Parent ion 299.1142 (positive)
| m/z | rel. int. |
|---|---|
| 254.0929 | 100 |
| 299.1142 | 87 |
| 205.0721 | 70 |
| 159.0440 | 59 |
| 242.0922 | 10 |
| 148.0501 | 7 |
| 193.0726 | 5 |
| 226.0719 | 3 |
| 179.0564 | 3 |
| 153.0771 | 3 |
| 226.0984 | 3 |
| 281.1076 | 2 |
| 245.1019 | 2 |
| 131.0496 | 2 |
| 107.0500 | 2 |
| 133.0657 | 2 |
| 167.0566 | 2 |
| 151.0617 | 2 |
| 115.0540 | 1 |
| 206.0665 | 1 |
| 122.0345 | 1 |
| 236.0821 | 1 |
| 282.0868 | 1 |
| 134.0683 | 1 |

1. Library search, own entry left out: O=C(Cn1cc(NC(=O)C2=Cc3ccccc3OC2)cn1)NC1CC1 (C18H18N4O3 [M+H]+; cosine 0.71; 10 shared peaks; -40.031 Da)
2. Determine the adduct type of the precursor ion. [M+H]+
3. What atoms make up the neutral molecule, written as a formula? C15H14N4O3
4. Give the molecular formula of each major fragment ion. 254.0929 C14H12N3O2+; 205.0721 C9H9N4O2+; 159.0440 C10H7O2+
5. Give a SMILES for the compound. NC(=O)Cn1cc(NC(=O)C2=Cc3ccccc3OC2)cn1
6. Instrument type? Bruker timsTOF Pro 2
7. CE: 20 eV
8. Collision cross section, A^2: 177.3
